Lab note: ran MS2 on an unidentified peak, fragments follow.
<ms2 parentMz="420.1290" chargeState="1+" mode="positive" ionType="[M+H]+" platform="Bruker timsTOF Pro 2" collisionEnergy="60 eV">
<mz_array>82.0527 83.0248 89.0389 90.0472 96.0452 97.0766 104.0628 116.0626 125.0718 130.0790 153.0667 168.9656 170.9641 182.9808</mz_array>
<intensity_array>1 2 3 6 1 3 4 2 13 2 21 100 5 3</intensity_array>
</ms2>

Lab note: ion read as [M+H]+, so M = 420.1290 - 1.0073 = 419.1217 Da.
Elemental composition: C20H26BrN3O2, +2.1 ppm, RDBE 9.
So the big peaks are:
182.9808 C8H8Br+, loss of C12H19N3O2
168.9656 C7H6Br+, loss of C13H21N3O2
153.0667 C7H9N2O2+, loss of C13H18BrN
125.0718 C6H9N2O+, loss of C14H18BrNO
90.0472 C7H6+, loss of C13H21BrN3O2
89.0389 C7H5+, loss of C13H22BrN3O2
Give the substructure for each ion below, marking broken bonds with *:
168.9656 *Cc1ccc(Br)cc1
153.0667 *C(=O)CCCc1nc(C)no1
125.0718 *CCCc1nc(C)no1
90.0472 *Cc1ccc(*)cc1
It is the C20H26BrN3O2 compound drawn as Cc1noc(CCCC(=O)NC2(Cc3ccc(Br)cc3)CCCCC2)n1.
